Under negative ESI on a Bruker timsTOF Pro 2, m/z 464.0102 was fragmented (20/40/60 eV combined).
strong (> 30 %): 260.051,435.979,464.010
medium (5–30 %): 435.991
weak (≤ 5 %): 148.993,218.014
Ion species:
[M-H]-
Formula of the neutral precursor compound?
C19H20BrN3O2S2
Assign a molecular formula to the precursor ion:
C19H19BrN3O2S2-
Note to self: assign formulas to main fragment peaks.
435.991 C18H17BrN2O2S2-, 435.979 C17H15BrN3O2S2-, 260.051 C12H10N3O2S-
Which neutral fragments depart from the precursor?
C2H4 (ethylene) to 435.979
Best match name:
7-{4-[(5-bromothiophen-2-yl)methyl]piperazine-1-carbonyl}-2,3,4,5-tetrahydro-1,5-benzothiazepin-4-one
Canonical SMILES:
O=C1CCSc2ccc(C(=O)N3CCN(Cc4ccc(Br)s4)CC3)cc2N1
